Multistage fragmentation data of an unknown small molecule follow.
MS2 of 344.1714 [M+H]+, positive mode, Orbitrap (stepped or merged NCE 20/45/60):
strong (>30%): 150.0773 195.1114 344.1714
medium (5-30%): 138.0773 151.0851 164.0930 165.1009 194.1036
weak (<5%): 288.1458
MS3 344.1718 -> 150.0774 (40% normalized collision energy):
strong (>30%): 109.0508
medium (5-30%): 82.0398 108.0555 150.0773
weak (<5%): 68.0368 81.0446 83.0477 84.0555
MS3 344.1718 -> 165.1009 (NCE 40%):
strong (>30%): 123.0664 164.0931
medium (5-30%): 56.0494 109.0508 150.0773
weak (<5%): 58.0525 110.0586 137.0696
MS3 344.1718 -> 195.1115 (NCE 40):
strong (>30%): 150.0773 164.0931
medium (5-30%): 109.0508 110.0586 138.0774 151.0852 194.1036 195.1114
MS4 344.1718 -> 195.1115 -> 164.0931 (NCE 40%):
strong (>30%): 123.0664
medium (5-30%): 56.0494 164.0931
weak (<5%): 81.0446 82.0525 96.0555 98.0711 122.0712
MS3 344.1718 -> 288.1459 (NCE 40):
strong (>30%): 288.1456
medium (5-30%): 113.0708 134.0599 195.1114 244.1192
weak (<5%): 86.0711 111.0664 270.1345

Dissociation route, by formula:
C17H22N5O3+ -(C11H14O3)-> C6H8N5+
C17H22N5O3+ -(C10H11O3)-> C7H11N5+
C17H22N5O3+ -(C9H9O2)-> C8H13N5O+ -(CH3O)-> C7H10N5+
C17H22N5O3+ -(C3H4O)-> C14H18N5O2+
FORMULA	C17H21N5O3
SMILES	CCC(=O)c1ccc(OCc2nc(N)nc(N3CCOCC3)n2)cc1
